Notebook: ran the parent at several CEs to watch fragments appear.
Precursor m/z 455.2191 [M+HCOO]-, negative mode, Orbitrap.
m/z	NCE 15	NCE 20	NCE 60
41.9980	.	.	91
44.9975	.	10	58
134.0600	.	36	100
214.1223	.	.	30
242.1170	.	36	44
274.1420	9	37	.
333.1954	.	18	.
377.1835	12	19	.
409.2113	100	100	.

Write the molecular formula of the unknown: C24H30N2O4
Give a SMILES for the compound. COC(=O)C(CC(C)C)NC(=O)C(Cc1ccccc1)NC(=O)c1ccc(C)cc1
